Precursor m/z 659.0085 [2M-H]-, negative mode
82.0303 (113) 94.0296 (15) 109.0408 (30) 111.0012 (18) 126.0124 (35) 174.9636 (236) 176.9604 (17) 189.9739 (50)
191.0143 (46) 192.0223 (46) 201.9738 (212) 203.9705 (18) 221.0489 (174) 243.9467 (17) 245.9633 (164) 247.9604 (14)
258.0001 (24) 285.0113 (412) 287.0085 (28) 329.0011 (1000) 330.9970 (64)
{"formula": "C12H11ClN2O5S", "smiles": "c1c(C(=O)O)cc(Cl)cc1S(=O)(=O)NCc1cc(C)on1", "instrument": "Bruker timsTOF Pro 2", "collision_energy": "40 eV", "ccs": "227.7"}
